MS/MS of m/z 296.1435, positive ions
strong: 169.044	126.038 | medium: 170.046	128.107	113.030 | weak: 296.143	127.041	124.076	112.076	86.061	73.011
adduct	[M+H]+
formula	C14H21N3O2S
fragments	169.044 C7H9N2OS+; 128.107 C7H14NO+; 126.038 C6H8NS+
rdbe	6
groups	urea; morpholine; thiazole
smiles	Cc1csc(CCNC(=O)N2CCOCC2C2CC2)n1
name	3-cyclopropyl-N-[2-(4-methyl-1,3-thiazol-2-yl)ethyl]morpholine-4-carboxamide
instrument	Bruker timsTOF Pro 2
collision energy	20/40/60 eV combined
ccs	167.6
